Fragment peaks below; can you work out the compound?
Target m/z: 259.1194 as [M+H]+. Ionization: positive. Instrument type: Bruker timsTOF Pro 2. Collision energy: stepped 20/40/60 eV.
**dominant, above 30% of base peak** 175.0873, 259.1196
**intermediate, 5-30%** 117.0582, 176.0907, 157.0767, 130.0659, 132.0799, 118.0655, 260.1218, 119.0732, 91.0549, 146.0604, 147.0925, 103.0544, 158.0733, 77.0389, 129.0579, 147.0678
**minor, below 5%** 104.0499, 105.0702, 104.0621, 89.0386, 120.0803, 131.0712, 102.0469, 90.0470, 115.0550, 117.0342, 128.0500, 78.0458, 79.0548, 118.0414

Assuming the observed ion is [M+H]+, M is 259.1194 - 1.0073 = 258.1121 Da.
Entry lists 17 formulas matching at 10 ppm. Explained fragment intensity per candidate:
C13H14N4O2 +1.7 ppm, 85%
C10H15FN4O3 -2.7 ppm, 43%
C11H19N2O3P -4.7 ppm, 38%
C8H15ClN8 +5.0 ppm, 67%
With C13H14N4O2, the peak at m/z 157.0767 becomes C10H9N2+; with C8H15ClN8 it stays unassigned.
Best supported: C13H14N4O2, mass error +1.7 ppm, RDBE 9.
Formulas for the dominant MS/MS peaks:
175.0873 C10H11N2O+, loss of C3H4N2O
157.0767 C10H9N2+, loss of C3H6N2O2
132.0799 C9H10N+, loss of C4H5N3O2
130.0659 C9H8N+, loss of C4H7N3O2
117.0582 C8H7N+, loss of C5H8N3O2
Which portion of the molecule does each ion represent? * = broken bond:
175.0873 *CNc1ccc2c(c1)CCNC2=O
Note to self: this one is c1cc2c(cc1NCc1nc(C)no1)CCNC2=O, C13H14N4O2.
